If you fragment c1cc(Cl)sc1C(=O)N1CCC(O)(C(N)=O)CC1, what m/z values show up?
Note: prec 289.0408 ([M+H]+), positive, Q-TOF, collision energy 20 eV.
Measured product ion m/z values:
98.0603 23 (C5H8NO+)
109.0764 9 (C6H9N2+)
110.0605 27 (C6H8NO+)
125.0712 3 (C6H9N2O+)
127.0870 29 (C6H11N2O+)
143.0817 2 (C6H11N2O2+)
144.9514 100 (C5H2ClOS+)
161.9779 4 (C5H5ClNOS+)
171.0771 11 (C7H11N2O3+)
244.0191 14 (C10H11ClNO2S+)
289.0414 31 (C11H14ClN2O3S+)
CCS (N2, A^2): 160.4
